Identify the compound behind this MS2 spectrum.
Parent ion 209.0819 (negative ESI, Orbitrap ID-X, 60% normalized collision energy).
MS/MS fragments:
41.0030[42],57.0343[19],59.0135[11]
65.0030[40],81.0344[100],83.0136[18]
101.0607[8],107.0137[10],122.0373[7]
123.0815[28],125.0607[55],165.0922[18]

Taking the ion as [M-H]-, the neutral mass is 209.0819 + 1.0073 = 210.0892 Da.
4 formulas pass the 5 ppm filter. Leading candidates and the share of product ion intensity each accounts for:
C11H14O4 -0.2 ppm, 100%
C9H16F2OS +0.9 ppm, 53%
C5H15N4O3P +4.8 ppm, 84%
In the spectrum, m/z 165.0922 is attributed to C10H13O2- from C11H14O4, which C5H15N4O3P cannot reproduce.
C11H14O4 accounts for the largest share of fragment intensity and is selected (-0.2 ppm, RDBE 5).
Main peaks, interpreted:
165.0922 C10H13O2-, loss of CO2
125.0607 C7H9O2-, loss of C4H4O2
107.0137 C6H3O2-, loss of C5H10O2
81.0344 C5H5O-, loss of C6H8O3
41.0030 C2HO-, loss of C9H12O3
Is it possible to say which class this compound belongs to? Organic oxygen compounds > Organooxygen compounds > Carbonyl compounds
Name: phlorisovalerophenone; Formula: C11H14O4; SMILES: CC(C)CC(=O)c1c(O)cc(O)cc1O
